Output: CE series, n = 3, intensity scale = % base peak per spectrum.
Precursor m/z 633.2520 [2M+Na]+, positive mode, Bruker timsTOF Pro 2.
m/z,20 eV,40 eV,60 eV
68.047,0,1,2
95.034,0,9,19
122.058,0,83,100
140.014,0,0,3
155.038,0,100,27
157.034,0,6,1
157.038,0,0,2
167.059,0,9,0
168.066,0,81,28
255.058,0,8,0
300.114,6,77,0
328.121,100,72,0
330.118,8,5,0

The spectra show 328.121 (C14H19N5NaOS+) as the strongest signal at low energy, with 122.058 (C5H9NNaO+) taking its place at high energy.
1. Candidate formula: C14H19N5OS
2. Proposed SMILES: C(C)(Sc1nnnn1-c1ccc(C)cc1C)C(=O)N(C)C
